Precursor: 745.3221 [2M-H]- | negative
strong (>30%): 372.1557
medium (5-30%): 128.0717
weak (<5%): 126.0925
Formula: C19H23N3O5
Precursor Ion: C38H45N6O10-
Smiles: COc1ccc(-c2noc(CCCC(=O)N3CCCC(C(=O)O)C3)n2)cc1
Instrument: Bruker timsTOF Pro 2
Collision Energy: stepped 20/40/60 eV
Ccs: 261.1
